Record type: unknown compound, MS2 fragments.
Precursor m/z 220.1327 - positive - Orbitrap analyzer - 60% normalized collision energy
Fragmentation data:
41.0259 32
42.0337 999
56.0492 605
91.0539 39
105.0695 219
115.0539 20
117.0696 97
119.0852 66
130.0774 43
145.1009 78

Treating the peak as [M+H]+ leaves a neutral of 220.1327 - 1.0073 = 219.1254 Da.
A 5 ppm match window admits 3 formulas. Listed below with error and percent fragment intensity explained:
C8H18ClN5 +1.6 ppm, 74%
C13H17NO2 -2.3 ppm, 100%
C6H14FN7O +4.7 ppm, 100%
Tied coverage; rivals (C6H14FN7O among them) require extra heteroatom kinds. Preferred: C13H17NO2, -2.3 ppm, RDBE 6.
Observed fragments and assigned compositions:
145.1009 C11H13+, loss of C2H5NO2
130.0774 C10H10+, loss of C3H8NO2
119.0852 C9H11+, loss of C4H7NO2
117.0696 C9H9+, loss of C4H9NO2
105.0695 C8H9+, loss of C5H9NO2
56.0492 C3H6N+, loss of C10H12O2
42.0337 C2H4N+, loss of C11H14O2
Structure: C1CNCCC1(C(=O)O)c1ccc(C)cc1 (C13H17NO2).
